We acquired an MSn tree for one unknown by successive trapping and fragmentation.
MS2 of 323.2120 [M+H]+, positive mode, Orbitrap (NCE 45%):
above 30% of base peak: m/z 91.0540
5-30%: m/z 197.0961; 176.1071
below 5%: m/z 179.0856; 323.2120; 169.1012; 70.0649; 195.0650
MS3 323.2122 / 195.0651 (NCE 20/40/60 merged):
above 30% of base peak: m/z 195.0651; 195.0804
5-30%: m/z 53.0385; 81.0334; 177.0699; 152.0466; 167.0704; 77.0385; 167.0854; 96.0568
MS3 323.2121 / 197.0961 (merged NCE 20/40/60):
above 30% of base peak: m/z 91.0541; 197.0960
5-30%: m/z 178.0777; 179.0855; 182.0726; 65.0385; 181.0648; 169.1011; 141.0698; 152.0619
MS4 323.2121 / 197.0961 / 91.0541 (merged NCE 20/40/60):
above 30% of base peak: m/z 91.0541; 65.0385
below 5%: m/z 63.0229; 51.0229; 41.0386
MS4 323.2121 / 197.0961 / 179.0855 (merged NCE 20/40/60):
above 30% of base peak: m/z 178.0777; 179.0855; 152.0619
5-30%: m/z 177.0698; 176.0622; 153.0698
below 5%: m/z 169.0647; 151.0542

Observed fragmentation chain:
C21H27N2O+, minus C7H14N2 gives C14H13O+, minus C7H6O gives C7H7+
C21H27N2O+, minus C7H14N2 gives C14H13O+, minus H2O gives C14H11+
Question: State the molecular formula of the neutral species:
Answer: C21H26N2O
Question: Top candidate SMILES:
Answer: c1ccc(COc2ccccc2CNC2CN3CCC2CC3)cc1
